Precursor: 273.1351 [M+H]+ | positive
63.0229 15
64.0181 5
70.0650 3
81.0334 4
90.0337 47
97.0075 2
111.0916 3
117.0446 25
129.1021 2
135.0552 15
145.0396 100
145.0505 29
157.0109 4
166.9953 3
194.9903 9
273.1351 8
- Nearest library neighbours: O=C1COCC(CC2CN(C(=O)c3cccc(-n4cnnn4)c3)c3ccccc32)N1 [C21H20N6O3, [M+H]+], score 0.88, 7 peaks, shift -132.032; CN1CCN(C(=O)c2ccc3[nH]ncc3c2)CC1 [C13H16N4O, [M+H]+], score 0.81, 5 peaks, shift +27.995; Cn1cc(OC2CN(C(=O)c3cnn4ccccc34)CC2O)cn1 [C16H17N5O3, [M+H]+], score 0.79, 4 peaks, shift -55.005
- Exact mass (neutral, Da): 272.1273
- Possible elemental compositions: C6H18ClFN8O (+0.8 ppm), C14H16N4O2 (+1.8 ppm), C11H17FN4O3 (-2.4 ppm), C12H21N2O3P (-4.2 ppm), C13H21ClN2O2 (-4.9 ppm); 11 CHNOPSFCl formulas within 5 ppm
- Best-fit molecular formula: C14H16N4O2
- Deduced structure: CC(=O)NC1CCN(C(=O)c2ccc3nc[nH]c3c2)C1
- Instrument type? Orbitrap ID-X, MSn scans merged into one pseudo-MS2
- Collision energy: merged NCE 20/30/40/60
